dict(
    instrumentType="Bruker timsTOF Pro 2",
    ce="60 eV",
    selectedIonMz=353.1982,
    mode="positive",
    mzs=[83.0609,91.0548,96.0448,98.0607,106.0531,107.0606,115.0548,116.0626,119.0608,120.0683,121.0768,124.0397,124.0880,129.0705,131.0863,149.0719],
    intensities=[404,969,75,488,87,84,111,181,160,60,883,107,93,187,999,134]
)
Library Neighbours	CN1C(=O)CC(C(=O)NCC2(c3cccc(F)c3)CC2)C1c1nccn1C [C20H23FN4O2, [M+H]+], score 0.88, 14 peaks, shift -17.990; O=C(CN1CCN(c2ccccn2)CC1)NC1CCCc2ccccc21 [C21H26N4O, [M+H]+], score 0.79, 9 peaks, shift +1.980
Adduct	[M+H]+
Candidate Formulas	C10H25FN10OS (-2.4 ppm), C20H24N4O2 (+2.8 ppm), C10H22F2N10O2 (+4.0 ppm), C10H28N10S2 (-8.7 ppm); 39 CHNOPSFCl formulas within 10 ppm
Formula	C20H24N4O2
Fragments	131.0863 C10H11+, 129.0705 C10H9+, 121.0768 C7H9N2+, 119.0608 C7H7N2+, 116.0626 C9H8+, 98.0607 C5H8NO+, 91.0548 C7H7+, 83.0609 C4H7N2+
Diagnostic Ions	91.0548 = benzyl/tropylium
Smiles	CN1C(=O)CC(C(=O)NC2(C)Cc3ccccc3C2)C1c1nccn1C
